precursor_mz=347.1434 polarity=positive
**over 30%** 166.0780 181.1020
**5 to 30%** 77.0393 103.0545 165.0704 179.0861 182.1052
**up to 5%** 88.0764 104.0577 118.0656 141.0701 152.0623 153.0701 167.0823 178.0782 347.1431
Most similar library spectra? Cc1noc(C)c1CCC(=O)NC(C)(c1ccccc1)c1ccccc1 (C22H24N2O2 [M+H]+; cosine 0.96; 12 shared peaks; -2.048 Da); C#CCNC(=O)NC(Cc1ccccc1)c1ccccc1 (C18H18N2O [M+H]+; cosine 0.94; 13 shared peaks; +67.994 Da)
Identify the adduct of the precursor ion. [M+H]+
Which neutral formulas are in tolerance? C15H23FN2O4S (-0.4 ppm), C18H22N2O3S (+2.9 ppm), C10H18N8O6 (+3.4 ppm), C15H26ClF3OS (+4.7 ppm), C18H19FN2O4 (+9.4 ppm); 79 CHNOPSFCl formulas within 10 ppm
Best-fit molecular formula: C18H22N2O3S
List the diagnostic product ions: 77.0393 = phenyl
What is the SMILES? O=S(=O)(NCC(c1ccccc1)c1ccccc1)N1CCOCC1
Common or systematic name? N-(2,2-diphenylethyl)morpholine-4-sulfonamide
Instrument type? Bruker timsTOF Pro 2
Energy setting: 20/40/60 eV combined
Collision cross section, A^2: 174.8
